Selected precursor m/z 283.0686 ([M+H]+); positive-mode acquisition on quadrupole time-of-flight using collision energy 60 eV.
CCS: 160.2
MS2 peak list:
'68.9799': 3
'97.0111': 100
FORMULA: C11H14N4OS2
NAME: 5-{[(oxolan-2-yl)methyl]sulfanyl}-1-[(thiophen-2-yl)methyl]-1H-1,2,3,4-tetrazole
SMILES: s1cccc1Cn1nnnc1SCC1CCCO1
